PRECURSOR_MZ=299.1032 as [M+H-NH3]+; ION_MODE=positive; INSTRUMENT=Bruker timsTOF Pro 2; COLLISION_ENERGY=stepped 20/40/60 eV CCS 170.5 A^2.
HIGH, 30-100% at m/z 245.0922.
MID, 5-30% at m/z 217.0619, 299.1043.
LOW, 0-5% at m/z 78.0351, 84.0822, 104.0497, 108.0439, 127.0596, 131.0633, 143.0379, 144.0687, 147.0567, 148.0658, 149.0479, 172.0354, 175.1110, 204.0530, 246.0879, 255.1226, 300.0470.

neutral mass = 315.1219
candidate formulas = C10H23Cl2N5O2 (-1.3 ppm), C16H17N3O4 (+1.8 ppm), C13H24ClF2NOS (-3.3 ppm), C15H20F2NO2P (+7.9 ppm), C9H22FN5O2S2 (+8.2 ppm); 43 CHNOPSFCl formulas within 10 ppm
formula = C16H17N3O4
fragments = 245.0922 C13H13N2O3+, 217.0619 C11H9N2O3+, 204.0530 C10H8N2O3+
groups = amide, benzene ring
smiles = NC(=O)CCn1nc(-c2ccc3c(c2)OCCCO3)ccc1=O
name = 3-[3-(3,4-dihydro-2H-1,5-benzodioxepin-7-yl)-6-oxo-1,6-dihydropyridazin-1-yl]propanamide
